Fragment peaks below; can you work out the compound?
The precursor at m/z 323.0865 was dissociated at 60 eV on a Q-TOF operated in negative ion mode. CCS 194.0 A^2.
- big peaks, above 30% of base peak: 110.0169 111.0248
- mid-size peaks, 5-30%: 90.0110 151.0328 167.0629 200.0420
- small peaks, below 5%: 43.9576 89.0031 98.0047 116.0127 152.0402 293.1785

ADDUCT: [M-H]-
FORMULA: C15H17FN2O3S
SMILES: CC(C)c1nc(C(CO)NC(=O)c2ccc(O)c(F)c2)cs1
